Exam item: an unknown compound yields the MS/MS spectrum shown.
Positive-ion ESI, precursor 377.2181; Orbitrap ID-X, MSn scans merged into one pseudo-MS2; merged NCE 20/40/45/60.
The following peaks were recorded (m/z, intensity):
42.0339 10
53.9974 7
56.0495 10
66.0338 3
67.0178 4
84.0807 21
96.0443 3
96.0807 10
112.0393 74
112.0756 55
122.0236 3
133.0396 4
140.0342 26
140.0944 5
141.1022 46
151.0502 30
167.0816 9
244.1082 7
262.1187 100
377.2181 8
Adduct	[M+H]+
Formula	C19H28N4O4
Smiles	CC1CN(CC2CCCN2C(=O)CNC(=O)c2ncccc2O)CC(C)O1
